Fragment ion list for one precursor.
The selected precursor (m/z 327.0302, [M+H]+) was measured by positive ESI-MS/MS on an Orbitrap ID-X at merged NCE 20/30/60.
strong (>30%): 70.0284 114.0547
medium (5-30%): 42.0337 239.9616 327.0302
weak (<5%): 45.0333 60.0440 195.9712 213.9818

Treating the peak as [M+H]+ leaves a neutral of 327.0302 - 1.0073 = 326.0229 Da.
My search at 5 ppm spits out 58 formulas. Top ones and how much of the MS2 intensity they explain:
C8H9F2N4O6P +0.4 ppm, 100%
C14H12Cl2N2O3 +1.3 ppm, 100%
C13H12ClN2O4P +1.8 ppm, 100%
Tied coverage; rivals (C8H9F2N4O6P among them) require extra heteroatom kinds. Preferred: C14H12Cl2N2O3, +1.3 ppm, RDBE 9.
What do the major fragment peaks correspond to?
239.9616 C10H4Cl2NO2+, loss of morpholine (C4H9NO)
114.0547 C5H8NO2+, loss of C9H5Cl2NO
70.0284 C3H4NO+, loss of C11H9Cl2NO2
42.0337 C2H4N+, loss of C12H9Cl2NO3
Structural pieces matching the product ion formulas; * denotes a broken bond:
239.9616 *C(=O)Oc1c(Cl)cc(Cl)c2cccnc12
114.0547 *C(=O)N1CCOCC1
Hence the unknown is O=C(Oc1c(Cl)cc(Cl)c2cccnc12)N1CCOCC1, corresponding to C14H12Cl2N2O3.
